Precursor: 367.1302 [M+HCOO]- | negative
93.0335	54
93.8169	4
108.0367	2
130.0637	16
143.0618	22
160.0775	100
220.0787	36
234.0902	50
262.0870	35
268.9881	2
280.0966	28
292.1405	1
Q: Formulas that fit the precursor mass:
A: C19H18N2O3 (+0.8 ppm), C19H21ClF2 (+6.2 ppm), C12H23N2O6P (+8.1 ppm); 50 CHNOPSFCl formulas within 10 ppm
Q: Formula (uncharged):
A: C19H18N2O3
Q: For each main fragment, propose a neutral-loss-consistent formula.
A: 280.0966 C17H14NO3-; 262.0870 C17H12NO2-; 220.0787 C15H10NO-; 160.0775 C10H10NO-; 93.0335 C6H5O-
Q: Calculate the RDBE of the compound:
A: 12
Q: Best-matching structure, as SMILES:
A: C(C#N)C1(O)CCN(C(=O)c2ccccc2Oc2ccccc2)C1
Q: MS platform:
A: Bruker timsTOF Pro 2
Q: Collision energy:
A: 40 eV
Q: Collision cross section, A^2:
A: 196.1
